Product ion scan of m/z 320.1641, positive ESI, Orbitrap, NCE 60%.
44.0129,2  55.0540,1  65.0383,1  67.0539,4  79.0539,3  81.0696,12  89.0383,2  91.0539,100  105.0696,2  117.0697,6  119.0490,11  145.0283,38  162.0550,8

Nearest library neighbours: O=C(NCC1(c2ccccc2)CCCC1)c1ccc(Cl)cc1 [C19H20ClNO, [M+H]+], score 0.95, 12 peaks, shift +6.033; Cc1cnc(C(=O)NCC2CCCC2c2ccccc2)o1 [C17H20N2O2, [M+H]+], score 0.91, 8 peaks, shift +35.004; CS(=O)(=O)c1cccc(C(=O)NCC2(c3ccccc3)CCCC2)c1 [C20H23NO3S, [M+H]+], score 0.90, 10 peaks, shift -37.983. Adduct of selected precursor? [M+H]+. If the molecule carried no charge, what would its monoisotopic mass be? 319.1572. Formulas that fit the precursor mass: C13H25N3O4S (+0.8 ppm), C21H21NO2 (-1.3 ppm), C16H22ClN5 (+1.4 ppm), C16H21F4NO (+2.8 ppm), C14H21N7S (-3.4 ppm); 15 CHNOPSFCl formulas within 5 ppm. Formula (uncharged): C21H21NO2. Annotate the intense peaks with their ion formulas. 162.0550 C9H8NO2+; 145.0283 C9H5O2+; 119.0490 C8H7O+; 117.0697 C9H9+; 91.0539 C7H7+; 81.0696 C6H9+; 67.0539 C5H7+. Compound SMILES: c1cccc2oc(C(=O)NCC3(c4ccccc4)CCCC3)cc12.
